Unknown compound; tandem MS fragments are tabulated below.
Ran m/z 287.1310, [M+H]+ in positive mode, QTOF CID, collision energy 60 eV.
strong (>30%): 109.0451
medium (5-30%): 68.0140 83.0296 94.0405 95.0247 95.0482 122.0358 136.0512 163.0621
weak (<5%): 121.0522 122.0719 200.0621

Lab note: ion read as [M+H]+, so M = 287.1310 - 1.0073 = 286.1237 Da.
How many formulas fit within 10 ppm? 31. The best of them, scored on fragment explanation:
C12H16F2N4O2 -1.4 ppm, 99%
C15H15FN4O +2.6 ppm, 100%
C13H20FN2O2P -3.2 ppm, 79%
C8H12F2N10 +8.0 ppm, 84%
C12H19FN4OS -9.2 ppm, 99%
We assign C15H15FN4O, which fits the MS/MS peaks best (+2.6 ppm; RDBE = 10).
Explained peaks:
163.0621 C7H7N4O+, loss of C8H9F
136.0512 C6H6N3O+, loss of C9H10FN
122.0358 C5H4N3O+, loss of C10H12FN
109.0451 C7H6F+, loss of C8H10N4O; fluorobenzyl
94.0405 C4H4N3+, loss of C11H12FNO
Substructure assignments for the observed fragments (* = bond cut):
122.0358 *C(=O)c1cncnc1N
109.0451 *Cc1cccc(F)c1
94.0405 *c1cncnc1N
The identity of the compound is Nc1ncncc1C(=O)N(Cc1cccc(F)c1)C1CC1, formula C15H15FN4O.
